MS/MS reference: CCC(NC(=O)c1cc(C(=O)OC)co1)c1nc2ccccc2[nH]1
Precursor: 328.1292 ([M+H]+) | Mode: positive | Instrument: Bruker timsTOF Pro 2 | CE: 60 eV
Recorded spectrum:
[65.0386 | 9; 85.0286 | 3 [C4H5O2+]; 91.0545 | 4; 92.0497 | 59; 92.9972 | 12 [C5HO2+]; 104.0498 | 6 [C7H6N+]; 118.0532 | 19 [C7H6N2+]; 119.0608 | 42 [C7H7N2+]; 120.9925 | 7 [C6HO3+]; 131.0610 | 51 [C8H7N2+]; 143.0607 | 5 [C9H7N2+]; 144.0686 | 7 [C9H8N2+]; 153.0188 | 9 [C7H5O4+]; 157.0767 | 6 [C10H9N2+]; 158.0841 | 11 [C10H10N2+]; 159.0924 | 100 [C10H11N2+]]
Collision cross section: 183.1
